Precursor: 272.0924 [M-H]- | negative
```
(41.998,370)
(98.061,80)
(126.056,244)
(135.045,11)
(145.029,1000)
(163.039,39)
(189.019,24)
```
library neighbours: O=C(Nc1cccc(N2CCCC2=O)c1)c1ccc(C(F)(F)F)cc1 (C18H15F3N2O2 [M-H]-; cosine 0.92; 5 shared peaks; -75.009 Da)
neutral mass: 273.1001
formula: C15H15NO4
fragments: 145.029 C9H5O2-, 126.056 C6H8NO2-, 41.998 CNO-
smiles: O=C(NCC1(O)CCC1)c1cc(=O)c2ccccc2o1
instrument: Orbitrap ID-X
collision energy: NCE 30%
